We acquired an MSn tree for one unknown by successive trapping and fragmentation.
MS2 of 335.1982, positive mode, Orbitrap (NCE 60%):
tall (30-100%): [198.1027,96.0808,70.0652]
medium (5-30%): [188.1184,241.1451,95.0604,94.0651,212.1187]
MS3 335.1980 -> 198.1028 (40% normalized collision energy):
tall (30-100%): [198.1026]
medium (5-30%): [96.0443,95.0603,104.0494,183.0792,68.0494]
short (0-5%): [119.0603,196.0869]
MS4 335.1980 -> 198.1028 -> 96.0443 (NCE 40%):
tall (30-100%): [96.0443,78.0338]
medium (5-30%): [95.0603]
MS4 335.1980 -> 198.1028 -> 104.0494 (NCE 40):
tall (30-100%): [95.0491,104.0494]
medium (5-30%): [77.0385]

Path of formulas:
C19H23N6+ -(C7H11N3)-> C12H12N3+
Question: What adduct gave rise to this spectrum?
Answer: [M+H]+
Question: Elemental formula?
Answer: C19H22N6
Question: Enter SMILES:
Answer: Cc1ccnc(CN2CCC(c3nc(-c4ccccc4)n[nH]3)CC2)n1
